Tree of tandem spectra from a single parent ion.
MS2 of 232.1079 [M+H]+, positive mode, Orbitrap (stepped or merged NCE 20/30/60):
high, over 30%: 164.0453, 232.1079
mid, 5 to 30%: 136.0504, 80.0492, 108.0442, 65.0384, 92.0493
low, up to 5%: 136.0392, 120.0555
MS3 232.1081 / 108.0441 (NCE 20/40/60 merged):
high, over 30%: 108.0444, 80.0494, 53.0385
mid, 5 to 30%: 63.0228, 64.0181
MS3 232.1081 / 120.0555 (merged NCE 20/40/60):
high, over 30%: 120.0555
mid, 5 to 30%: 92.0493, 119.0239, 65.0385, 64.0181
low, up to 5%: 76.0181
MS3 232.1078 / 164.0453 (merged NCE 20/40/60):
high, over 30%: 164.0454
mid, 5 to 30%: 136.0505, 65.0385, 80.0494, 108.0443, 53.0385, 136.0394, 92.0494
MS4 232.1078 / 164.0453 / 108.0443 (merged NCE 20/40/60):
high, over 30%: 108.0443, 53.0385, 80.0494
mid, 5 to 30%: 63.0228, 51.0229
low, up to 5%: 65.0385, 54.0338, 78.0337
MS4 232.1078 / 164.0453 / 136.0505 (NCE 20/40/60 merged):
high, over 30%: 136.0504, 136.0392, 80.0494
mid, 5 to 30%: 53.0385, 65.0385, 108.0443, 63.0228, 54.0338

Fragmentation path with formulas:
C12H14N3O2+, minus C6H8O2 gives C6H6N3+
C12H14N3O2+, minus C5H8 gives C7H6N3O2+, minus CN2O gives C6H6NO+
C12H14N3O2+, minus C5H8 gives C7H6N3O2+, minus CO gives C6H6N3O+
1. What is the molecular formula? C12H13N3O2
2. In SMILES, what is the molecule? C1CCCC1n1ncc2cc(C(=O)O)cnc21
